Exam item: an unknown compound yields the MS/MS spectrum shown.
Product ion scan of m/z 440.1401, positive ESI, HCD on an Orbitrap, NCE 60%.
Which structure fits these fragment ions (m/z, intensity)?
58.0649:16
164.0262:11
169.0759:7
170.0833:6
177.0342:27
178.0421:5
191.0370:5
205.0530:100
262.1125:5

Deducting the [M+H]+ adduct from the precursor gives 440.1401 - 1.0073 = 439.1328 Da.
Only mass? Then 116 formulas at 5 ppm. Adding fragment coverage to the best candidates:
C16H16F3N9O3 0.0 ppm, 100%
C23H23Cl2N5 -0.5 ppm, 100%
C26H18FN3O3 -0.9 ppm, 100%
Rather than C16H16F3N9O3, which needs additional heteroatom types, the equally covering C23H23Cl2N5 is selected (-0.5 ppm, RDBE 14).
Subformula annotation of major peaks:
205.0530 C11H10ClN2+, loss of C12H14ClN3
170.0833 C11H10N2+, loss of C12H14Cl2N3
169.0759 C11H9N2+, loss of C12H15Cl2N3
164.0262 C9H7ClN+, loss of C14H17ClN4
58.0649 C3H8N+, loss of C20H16Cl2N4
It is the C23H23Cl2N5 compound drawn as CN(CCNc1ccnc2cc(Cl)ccc12)CCNc1ccnc2cc(Cl)ccc12.
